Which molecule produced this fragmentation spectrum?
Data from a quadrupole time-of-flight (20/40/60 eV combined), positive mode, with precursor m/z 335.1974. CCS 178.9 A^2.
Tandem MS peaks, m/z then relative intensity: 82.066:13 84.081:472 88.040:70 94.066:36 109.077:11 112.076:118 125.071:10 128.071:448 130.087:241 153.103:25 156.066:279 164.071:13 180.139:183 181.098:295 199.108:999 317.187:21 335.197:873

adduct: [M+H]+
formula: C18H26N2O4
smiles: CC(C)c1ccccc1OCCNC(=O)N1CCCC(C(=O)O)C1
